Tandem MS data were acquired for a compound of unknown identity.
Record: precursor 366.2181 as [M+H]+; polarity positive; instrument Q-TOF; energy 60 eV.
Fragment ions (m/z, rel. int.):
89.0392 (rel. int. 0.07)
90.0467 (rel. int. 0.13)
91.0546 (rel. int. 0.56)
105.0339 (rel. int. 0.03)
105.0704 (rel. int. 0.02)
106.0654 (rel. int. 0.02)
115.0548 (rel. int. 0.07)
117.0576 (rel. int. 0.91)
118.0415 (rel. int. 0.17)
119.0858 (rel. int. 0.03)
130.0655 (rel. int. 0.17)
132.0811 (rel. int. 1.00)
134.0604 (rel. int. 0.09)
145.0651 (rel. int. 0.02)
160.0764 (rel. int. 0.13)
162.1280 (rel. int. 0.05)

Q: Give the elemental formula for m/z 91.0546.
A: C7H7+
Q: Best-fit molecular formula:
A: C22H27N3O2
Q: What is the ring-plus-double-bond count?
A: 11
Q: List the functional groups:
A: amide, benzene ring, pyridine
Q: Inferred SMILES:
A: CCN(CC)C(=O)c1ccc(CNC(=O)C2CCCc3cccnc32)cc1
